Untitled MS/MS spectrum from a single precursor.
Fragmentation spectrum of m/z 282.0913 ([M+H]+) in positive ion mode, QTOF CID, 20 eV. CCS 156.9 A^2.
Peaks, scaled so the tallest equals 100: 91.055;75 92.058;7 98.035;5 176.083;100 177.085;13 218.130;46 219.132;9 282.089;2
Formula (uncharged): C12H15N3O3S. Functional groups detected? phenol; benzene ring. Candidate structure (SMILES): CCCn1c(O)nnc1S(=O)(=O)Cc1ccccc1.
